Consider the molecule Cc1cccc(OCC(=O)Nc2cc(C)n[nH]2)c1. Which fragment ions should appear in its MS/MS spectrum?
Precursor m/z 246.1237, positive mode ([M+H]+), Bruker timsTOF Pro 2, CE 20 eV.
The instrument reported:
83.061 34 C4H7N2+
91.055 70 C7H7+
93.071 33 C7H9+
97.064 246
98.072 164 C4H8N3+
110.072 861 C5H8N3+
121.066 446 C8H9O+
138.067 999 C6H8N3O+
146.061 195 C9H8NO+
200.119 28 C12H14N3+
201.103 141
211.087 26
218.128 40 C12H16N3O+
228.114 616 C13H14N3O+
246.125 629 C13H16N3O2+
Ion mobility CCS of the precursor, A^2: 163.3
